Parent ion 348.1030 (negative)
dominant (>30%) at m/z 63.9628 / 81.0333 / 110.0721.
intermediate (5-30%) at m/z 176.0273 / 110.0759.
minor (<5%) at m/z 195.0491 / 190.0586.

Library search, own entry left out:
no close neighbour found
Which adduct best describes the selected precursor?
[M-H]-
Proposed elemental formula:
C16H19N3O4S
Structure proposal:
CCn1cc(NS(=O)(=O)c2cc(C(=O)O)cc3c2CCCC3)cn1
Identity:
4-[(1-ethyl-1H-pyrazol-4-yl)sulfamoyl]-5,6,7,8-tetrahydronaphthalene-2-carboxylic acid
Instrument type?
Bruker timsTOF Pro 2
Energy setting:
60 eV
Collision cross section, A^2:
180.4
